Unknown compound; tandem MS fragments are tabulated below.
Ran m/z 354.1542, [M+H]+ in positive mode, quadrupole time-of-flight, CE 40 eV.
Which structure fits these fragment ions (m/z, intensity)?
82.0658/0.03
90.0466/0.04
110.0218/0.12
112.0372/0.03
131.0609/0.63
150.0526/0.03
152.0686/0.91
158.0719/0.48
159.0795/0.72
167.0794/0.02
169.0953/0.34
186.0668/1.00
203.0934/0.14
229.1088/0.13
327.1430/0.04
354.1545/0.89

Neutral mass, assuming [M+H]+: 354.1542 - 1.0073 = 353.1469 Da.
Taking C16H18F3N5O from the 57 candidates at 10 ppm (+1.6 ppm error, RDBE 9).
Interpretation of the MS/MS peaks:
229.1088 C12H13N4O+, loss of C4H6F3N
203.0934 C10H11N4O+, loss of C6H8F3N
186.0668 C10H8N3O+, loss of C6H11F3N2
169.0953 C6H12F3N2+, loss of C10H7N3O
159.0795 C11H11O+, loss of C5H8F3N5
152.0686 C6H9F3N+, loss of C10H10N4O
110.0218 C3H3F3N+, loss of C13H16N4O
Possible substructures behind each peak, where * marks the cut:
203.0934 *NC(=O)Cc1ccc(-n2cnnc2)cc1
186.0668 *C(=O)Cc1ccc(-n2cnnc2)cc1
169.0953 *NC1CCN(CC(F)(F)F)C1
152.0686 *C1CCN(CC(F)(F)F)C1
Compound: O=C(Cc1ccc(-n2cnnc2)cc1)NC1CCN(CC(F)(F)F)C1; Formula: C16H18F3N5O
